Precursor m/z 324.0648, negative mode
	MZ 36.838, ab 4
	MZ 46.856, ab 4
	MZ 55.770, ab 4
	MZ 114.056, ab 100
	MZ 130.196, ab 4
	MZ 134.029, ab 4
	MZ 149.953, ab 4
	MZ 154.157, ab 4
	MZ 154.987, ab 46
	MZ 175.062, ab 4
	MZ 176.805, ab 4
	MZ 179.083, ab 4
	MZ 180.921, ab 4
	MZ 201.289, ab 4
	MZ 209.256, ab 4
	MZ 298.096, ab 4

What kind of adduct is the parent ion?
[M-H]-
What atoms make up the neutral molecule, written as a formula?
C15H16ClNO5
The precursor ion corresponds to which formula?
C15H15ClNO5-
For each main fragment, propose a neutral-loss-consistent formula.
114.056 C5H8NO2-
Annotated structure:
C(=O)(Cc1cc(Cl)c2c(c1)OCCO2)N1CCC(C(=O)O)C1
Which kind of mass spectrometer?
Bruker timsTOF Pro 2
CE:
60 eV
CCS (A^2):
183.1
